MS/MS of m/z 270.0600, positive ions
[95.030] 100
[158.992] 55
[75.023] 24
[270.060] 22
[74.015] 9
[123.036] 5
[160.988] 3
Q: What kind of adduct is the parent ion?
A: [M+H-H2O]+
Q: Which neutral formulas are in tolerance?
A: C12H14FNO4S (+1.9 ppm), C8H19ClN3O2PS (+3.1 ppm), C9H13ClF3N3O2 (-5.4 ppm), C7H17N3O5S2 (+8.1 ppm), C9H18FNO4S2 (-9.9 ppm); 36 CHNOPSFCl formulas within 10 ppm
Q: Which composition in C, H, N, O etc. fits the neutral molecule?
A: C12H14FNO4S
Q: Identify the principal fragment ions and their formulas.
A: 158.992 C6H4FO2S+; 95.030 C6H4F+; 75.023 C6H3+
Q: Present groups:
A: carboxylic acid; sulfonamide; benzene ring; aryl fluoride
Q: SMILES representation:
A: O=C(O)C1CCC(NS(=O)(=O)c2ccc(F)cc2)C1
Q: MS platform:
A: Bruker timsTOF Pro 2
Q: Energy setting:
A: 20/40/60 eV combined
Q: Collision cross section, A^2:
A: 154.0
